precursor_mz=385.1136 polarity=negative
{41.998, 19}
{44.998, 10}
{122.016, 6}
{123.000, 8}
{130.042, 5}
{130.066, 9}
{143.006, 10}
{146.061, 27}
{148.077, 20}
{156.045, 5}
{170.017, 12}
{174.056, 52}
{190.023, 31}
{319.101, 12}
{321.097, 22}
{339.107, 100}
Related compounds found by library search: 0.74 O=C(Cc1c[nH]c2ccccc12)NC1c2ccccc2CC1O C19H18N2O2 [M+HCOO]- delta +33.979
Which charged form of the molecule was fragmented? [M+HCOO]-
Empirical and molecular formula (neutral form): C15H15F3N4O2
Best-matching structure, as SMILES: O=C(Nc1cnn(CC(F)(F)F)c1)NC1c2ccccc2CC1O
MS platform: Orbitrap ID-X, MSn scans merged into one pseudo-MS2
Collision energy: NCE 15/20/40/60 merged
